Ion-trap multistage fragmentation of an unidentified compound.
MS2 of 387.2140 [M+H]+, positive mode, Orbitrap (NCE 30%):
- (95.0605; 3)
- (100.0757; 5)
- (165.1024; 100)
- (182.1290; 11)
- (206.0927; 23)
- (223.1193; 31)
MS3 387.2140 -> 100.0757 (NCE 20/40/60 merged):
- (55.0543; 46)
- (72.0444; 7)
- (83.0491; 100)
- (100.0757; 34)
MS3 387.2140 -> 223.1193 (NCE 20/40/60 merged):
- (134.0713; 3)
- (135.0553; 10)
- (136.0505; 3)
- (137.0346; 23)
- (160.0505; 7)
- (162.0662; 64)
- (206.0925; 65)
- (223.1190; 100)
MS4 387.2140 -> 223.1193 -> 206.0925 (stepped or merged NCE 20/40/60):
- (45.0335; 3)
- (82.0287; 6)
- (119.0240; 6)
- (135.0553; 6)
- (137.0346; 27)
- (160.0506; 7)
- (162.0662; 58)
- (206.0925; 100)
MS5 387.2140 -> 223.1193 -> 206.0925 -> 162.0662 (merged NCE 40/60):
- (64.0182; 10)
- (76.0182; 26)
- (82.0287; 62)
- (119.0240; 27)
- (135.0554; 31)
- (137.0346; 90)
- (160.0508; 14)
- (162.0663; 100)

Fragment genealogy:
C19H27N6O3+ -(C14H17N5O2)-> C5H10NO+
C19H27N6O3+ -(C9H12N2O)-> C10H15N4O2+ -(H3N)-> C10H12N3O2+ -(C2H4O)-> C8H8N3O+
1. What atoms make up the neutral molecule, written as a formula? C19H26N6O3
2. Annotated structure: Cn1cc(C2OCCCC2NC(=O)Nc2ccc(N3CCOCC3)nc2)cn1
